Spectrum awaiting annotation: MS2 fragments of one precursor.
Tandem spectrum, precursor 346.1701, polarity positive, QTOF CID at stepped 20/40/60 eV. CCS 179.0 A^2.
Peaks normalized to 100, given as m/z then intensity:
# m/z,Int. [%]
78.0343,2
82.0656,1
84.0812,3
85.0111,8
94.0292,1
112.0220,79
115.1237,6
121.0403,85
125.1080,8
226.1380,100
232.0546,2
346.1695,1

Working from [M+H]+: M = 346.1701 - 1.0073 = 345.1628 Da.
46 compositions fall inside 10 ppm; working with C17H23N5OS (+1.4 ppm; RDBE 9).
Subformula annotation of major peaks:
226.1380 C11H20N3S+, loss of C6H4N2O
125.1080 C7H13N2+, loss of C10H11N3OS
121.0403 C6H5N2O+, loss of C11H19N3S
115.1237 C6H15N2+, loss of C11H9N3OS
112.0220 C5H6NS+, loss of C12H18N4O
84.0812 C5H10N+, loss of C12H14N4OS
Structural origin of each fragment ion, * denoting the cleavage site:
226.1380 *N1CCC(CN(C)Cc2scnc2C)C1
125.1080 *CN(C)CC1CCN(*)C1
121.0403 *C(=O)Nc1cccnc1
115.1237 *N(C)CC1CCN(*)C1
Everything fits Cc1ncsc1CN(C)CC1CCN(C(=O)Nc2cccnc2)C1, a C17H23N5OS molecule.
